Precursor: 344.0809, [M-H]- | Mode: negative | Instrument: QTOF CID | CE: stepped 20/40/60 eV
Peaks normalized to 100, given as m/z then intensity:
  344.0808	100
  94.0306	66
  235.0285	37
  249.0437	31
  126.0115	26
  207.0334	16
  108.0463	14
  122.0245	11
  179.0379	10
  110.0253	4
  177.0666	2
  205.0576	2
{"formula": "C17H16ClN3O3", "smiles": "O=C(Cn1ccccc1=O)NC1CCN(c2cccc(Cl)c2)C1=O", "name": "N-[1-(3-chlorophenyl)-2-oxopyrrolidin-3-yl]-2-(2-oxo-1,2-dihydropyridin-1-yl)acetamide"}
